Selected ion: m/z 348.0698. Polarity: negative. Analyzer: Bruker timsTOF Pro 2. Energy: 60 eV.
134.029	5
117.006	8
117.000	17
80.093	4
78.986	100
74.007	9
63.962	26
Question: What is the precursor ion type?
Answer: [M+HCOO]-
Question: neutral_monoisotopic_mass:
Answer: 303.0711
Question: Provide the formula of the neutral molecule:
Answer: C11H17N3O3S2
Question: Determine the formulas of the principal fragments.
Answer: 117.000 C4H5O2S-; 78.986 CH3O2S-; 63.962 O2S-
Question: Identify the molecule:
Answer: 1-(1,1-dioxo-1lambda6-thiolan-3-yl)-3-[2-(2-methyl-1,3-thiazol-4-yl)ethyl]urea
Question: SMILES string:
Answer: Cc1nc(CCNC(=O)NC2CCS(=O)(=O)C2)cs1
